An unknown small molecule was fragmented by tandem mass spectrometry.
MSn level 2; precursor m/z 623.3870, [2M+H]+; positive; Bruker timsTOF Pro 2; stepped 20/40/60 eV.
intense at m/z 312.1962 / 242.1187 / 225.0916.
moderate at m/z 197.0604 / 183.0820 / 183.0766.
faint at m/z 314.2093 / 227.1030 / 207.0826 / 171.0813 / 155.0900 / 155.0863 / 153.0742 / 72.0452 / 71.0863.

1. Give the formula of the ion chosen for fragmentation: C40H51N2O4+
2. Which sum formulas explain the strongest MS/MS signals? 312.1962 C20H26NO2+, 242.1187 C15H16NO2+, 225.0916 C15H13O2+
3. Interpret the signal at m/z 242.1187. C15H16NO2+
4. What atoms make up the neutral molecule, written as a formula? C20H25NO2
5. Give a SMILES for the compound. CCC(C)(C)NC(=O)CCOc1ccccc1-c1ccccc1
